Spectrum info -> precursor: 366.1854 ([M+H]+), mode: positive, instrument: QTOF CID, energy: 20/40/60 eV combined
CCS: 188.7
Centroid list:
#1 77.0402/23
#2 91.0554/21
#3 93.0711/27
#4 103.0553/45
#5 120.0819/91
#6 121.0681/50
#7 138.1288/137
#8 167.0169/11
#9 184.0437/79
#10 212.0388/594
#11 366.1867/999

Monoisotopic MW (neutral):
365.1773
Identify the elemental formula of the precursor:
C18H28N3O3S+
Fragmentation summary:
212.0388 C9H10NO3S+; 138.1288 C9H16N+; 120.0819 C8H10N+
Note: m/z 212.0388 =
C9H10NO3S+
What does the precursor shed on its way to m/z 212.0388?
C9H18N2
Which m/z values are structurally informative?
77.0402 = phenyl
MolecularFormula:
C18H27N3O3S
Sum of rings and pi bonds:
7
Which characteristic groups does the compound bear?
amide, tertiary amine, sulfonamide, benzene ring, piperidine
Structure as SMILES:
O=S(N)(=O)c1cc(C)c(C)c(C(=O)NCC2CCN(C3CC3)CC2)c1
